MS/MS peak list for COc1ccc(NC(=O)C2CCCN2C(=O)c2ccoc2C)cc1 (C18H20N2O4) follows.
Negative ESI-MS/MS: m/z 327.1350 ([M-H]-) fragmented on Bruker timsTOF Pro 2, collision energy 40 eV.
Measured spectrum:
78.0352: I = 3 "C5H4N-"
106.0307: I = 9 "C6H4NO-"
107.0374: I = 8 "C6H5NO-"
134.0251: I = 100 "C7H4NO2-"
180.0665: I = 7 "C9H10NO3-"
204.0661: I = 3 "C11H10NO3-"
204.0894: I = 9 "C11H12N2O2-"
219.1143: I = 3 "C12H15N2O2-"
Ion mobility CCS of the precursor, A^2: 182.9
